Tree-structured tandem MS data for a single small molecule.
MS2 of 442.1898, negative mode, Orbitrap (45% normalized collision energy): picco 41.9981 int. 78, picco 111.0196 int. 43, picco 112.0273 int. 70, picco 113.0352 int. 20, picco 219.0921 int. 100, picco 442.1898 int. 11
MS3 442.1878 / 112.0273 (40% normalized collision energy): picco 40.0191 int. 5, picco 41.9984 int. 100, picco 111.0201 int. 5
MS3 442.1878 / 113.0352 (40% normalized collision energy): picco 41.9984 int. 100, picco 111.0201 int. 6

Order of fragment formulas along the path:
C25H24N5O3-, minus C21H19N3O gives C4H5N2O2-
ADDUCT: [M-H]-
FORMULA: C25H25N5O3
SMILES: Cc1ccc2nc(-c3cccnc3)cc(C(=O)N3CCCC3CC3(C)NC(=O)NC3=O)c2c1
